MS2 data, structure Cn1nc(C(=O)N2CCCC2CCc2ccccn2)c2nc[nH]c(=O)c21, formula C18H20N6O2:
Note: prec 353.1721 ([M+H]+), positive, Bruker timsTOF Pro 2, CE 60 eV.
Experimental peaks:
strong (>30%): 177.0416 [C7H5N4O2+]
medium (5-30%): 93.0575 [C6H7N+] 117.0577 [C8H7N+] 118.0653 [C8H8N+] 130.0659 [C9H8N+]
weak (<5%): 94.0400 106.0655 [C7H8N+] 131.0724 [C9H9N+] 144.0816 [C10H10N+] 160.1122 [C11H14N+]
